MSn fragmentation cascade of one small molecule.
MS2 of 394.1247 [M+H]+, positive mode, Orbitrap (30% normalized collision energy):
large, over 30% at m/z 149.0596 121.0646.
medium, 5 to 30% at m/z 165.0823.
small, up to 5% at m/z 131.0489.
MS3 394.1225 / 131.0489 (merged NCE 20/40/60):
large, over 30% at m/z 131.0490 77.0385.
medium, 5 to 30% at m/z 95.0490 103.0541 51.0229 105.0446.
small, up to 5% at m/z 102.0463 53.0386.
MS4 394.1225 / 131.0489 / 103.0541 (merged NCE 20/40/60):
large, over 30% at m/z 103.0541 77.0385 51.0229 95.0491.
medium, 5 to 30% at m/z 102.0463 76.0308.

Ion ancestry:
C18H21FN3O4S+, minus C9H14FN3O3S gives C9H7O+, minus CO gives C8H7+
Chemical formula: C18H20FN3O4S. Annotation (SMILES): CCOc1ccccc1C(=O)NCCN1c2cc(F)ccc2N(C)S1(=O)=O.
